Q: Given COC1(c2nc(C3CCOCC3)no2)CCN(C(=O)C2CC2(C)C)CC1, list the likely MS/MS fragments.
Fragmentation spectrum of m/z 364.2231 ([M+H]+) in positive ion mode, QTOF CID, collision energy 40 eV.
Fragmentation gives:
69.070, 6
79.054, 5
82.065, 5
83.049, 15
85.065, 9
97.065, 100
98.061, 4
110.060, 34
112.076, 4
114.092, 9
236.140, 53
268.166, 11
CCS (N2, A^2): 185.6
